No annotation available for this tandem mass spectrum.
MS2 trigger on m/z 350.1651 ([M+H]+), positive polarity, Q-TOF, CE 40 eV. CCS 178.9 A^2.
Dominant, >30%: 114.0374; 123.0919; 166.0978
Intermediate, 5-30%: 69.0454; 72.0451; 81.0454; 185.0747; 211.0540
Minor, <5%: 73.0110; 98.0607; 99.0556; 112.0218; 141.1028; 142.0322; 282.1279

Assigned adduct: [M+H]+. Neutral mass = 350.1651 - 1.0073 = 349.1578 Da.
53 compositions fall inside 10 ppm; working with C16H23N5O2S (+1.7 ppm; RDBE 8).
Product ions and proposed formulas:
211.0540 C9H11N2O2S+, loss of C7H13N3
185.0747 C8H13N2OS+, loss of C8H11N3O
166.0978 C8H12N3O+, loss of C8H12N2OS
123.0919 C7H11N2+, loss of C9H13N3O2S
114.0374 C5H8NS+, loss of C11H16N4O2
98.0607 C5H8NO+, loss of C11H16N4OS
81.0454 C4H5N2+, loss of C12H19N3O2S
72.0451 C3H6NO+, loss of C13H18N4OS
69.0454 C3H5N2+, loss of C13H19N3O2S
Everything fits c1cnn(CC(C)CNC(=O)N2CCOC(c3nc(C)cs3)C2)c1, a C16H23N5O2S molecule.
